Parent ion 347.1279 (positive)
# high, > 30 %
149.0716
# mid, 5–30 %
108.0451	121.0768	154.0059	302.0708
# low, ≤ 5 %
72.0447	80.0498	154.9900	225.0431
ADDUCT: [M+H]+
FORMULA: C17H19ClN4O2
FRAGMENTS: 302.0708 C15H13ClN3O2+; 154.0059 C7H5ClNO+; 149.0716 C8H9N2O+; 121.0768 C7H9N2+
SMILES: CCc1nc(C)ncc1C(=O)Nc1ccc(C(=O)N(C)C)c(Cl)c1
INSTRUMENT: Bruker timsTOF Pro 2
COLLISION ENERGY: 40 eV
CCS: 174.1
